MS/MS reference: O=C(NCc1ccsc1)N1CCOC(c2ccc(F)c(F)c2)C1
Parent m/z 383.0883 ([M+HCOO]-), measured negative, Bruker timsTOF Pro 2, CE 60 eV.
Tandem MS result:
84.044|4% = C4H6NO-
93.014|12% = C6H2F-
113.021|100% = C6H3F2-
123.025|11% = C7H4FO-
127.037|25% = C7H5F2-
130.068|8%
137.020|4%
138.003|3%
139.036|19% = C8H5F2-
141.015|6%
148.057|26% = C9H7FN-
152.032|12% = C8H4F2N-
155.032|21% = C8H5F2O-
158.060|16% = C10H8NO-
166.047|13% = C9H6F2N-
168.063|61% = C9H8F2N-
Ion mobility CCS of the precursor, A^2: 185.6
